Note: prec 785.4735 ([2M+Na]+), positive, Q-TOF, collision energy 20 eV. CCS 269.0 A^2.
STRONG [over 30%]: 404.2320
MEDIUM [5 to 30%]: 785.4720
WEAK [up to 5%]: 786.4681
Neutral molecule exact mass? 381.2416
Molecular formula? C23H31N3O2
